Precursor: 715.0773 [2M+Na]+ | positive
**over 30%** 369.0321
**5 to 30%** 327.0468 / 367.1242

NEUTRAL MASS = 346.0444
FORMULA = C13H10ClF3N4O2
INSTRUMENT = Bruker timsTOF Pro 2
COLLISION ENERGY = 60 eV
CCS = 247.8
